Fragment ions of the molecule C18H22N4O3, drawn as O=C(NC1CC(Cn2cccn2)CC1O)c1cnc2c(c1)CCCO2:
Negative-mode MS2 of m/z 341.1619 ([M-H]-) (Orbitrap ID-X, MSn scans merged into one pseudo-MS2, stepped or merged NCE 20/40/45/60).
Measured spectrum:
**large [30-100%]** 341.1619 [C18H21N4O3-] / 67.0296 [C3H3N2-]
**medium [5-30%]** 41.9982 [CNO-] / 177.0666 [C9H9N2O2-] / 271.1087
**small [0-5%]** 339.1463 / 83.0497 [C5H7O-]
